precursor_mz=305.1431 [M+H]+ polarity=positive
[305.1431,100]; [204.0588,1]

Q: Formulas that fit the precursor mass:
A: C15H20N4OS (+0.1 ppm), C7H22ClFN8S (-0.8 ppm), C9H23Cl2FN6 (+4.3 ppm); 15 CHNOPSFCl formulas within 5 ppm
Q: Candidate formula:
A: C15H20N4OS
Q: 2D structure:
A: C1CN(C2CCOCC2)CC1Nc1nc2cnccc2s1
Q: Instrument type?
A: Orbitrap ID-X
Q: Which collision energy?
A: NCE 20
